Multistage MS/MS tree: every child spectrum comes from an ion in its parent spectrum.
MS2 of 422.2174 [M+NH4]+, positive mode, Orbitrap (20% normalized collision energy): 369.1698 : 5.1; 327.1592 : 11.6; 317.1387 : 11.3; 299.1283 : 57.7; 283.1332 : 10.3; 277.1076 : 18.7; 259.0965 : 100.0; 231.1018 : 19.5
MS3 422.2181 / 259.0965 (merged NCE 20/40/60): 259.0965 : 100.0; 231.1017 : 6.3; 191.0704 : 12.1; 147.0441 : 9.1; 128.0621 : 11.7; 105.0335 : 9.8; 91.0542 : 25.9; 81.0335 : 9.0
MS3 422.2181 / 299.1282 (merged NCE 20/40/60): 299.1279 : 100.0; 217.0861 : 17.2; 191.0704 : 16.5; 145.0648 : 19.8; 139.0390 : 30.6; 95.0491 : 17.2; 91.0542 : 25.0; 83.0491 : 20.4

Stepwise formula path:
C22H32NO7+, minus C7H17NO3 gives C15H15O4+
C22H32NO7+, minus C4H13NO3 gives C18H19O4+
1. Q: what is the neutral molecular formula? C22H28O7
2. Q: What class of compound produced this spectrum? Organoheterocyclic compounds / Furofurans
3. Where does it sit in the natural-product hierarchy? Polyketides / Linear polyketides
4. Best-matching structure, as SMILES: COc1cc(=O)oc(C=CC=CC=CC2OC3OC(C)C(C)(O)C3(C)C2O)c1C
5. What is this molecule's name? Asteltoxin C
6. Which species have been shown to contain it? Pochonia bulbillosa
